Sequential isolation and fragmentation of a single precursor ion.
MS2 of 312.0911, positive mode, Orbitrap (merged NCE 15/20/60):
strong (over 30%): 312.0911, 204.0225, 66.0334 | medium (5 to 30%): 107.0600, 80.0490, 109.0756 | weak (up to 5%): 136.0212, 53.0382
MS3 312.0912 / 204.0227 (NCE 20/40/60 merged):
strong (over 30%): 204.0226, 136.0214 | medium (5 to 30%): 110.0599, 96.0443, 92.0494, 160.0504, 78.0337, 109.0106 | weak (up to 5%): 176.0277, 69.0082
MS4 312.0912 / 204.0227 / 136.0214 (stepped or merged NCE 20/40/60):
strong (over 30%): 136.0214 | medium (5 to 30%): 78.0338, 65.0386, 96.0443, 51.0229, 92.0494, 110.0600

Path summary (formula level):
C15H14N5OS+, minus C6H8N2 gives C9H6N3OS+
PRECURSOR_TYPE: [M+H]+. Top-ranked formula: C15H13N5OS. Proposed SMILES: Cc1ncnc(C(=O)Nc2nc(-c3ccccn3)cs2)c1C.
